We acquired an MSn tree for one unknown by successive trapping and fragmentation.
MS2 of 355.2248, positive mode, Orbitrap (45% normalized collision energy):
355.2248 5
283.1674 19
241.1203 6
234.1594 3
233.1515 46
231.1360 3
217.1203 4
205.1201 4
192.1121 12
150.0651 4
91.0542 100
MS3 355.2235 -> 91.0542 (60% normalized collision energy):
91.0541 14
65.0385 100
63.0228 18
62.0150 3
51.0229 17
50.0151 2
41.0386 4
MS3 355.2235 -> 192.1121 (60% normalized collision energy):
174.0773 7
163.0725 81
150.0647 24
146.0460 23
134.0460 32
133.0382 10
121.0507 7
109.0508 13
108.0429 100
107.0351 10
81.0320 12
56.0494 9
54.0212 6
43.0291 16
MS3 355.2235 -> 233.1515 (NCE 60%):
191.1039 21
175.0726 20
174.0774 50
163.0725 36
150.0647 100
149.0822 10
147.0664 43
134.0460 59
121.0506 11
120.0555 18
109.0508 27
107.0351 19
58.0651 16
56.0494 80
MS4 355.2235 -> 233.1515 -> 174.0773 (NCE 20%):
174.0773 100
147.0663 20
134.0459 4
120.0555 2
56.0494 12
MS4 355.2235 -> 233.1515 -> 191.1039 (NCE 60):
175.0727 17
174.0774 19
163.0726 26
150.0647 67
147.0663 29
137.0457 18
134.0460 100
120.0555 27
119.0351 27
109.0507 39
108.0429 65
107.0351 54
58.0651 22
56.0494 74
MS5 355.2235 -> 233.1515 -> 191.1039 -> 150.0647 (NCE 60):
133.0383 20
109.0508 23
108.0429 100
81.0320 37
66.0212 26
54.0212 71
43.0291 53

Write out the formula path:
C19H27N6O+ -(C12H20N6O)-> C7H7+
C19H27N6O+ -(C8H10O)-> C11H17N6+ -(C3H9N)-> C8H8N5+
C19H27N6O+ -(C8H10O)-> C11H17N6+ -(C3H6)-> C8H11N6+ -(C3H5)-> C5H6N6+
Ion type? [M+H]+. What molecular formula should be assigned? C19H26N6O. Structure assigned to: Ca2+ channel agonist 1. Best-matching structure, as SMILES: c1ccccc1CNc1nc(NC(CC)CO)nc2c1ncn2CCC.
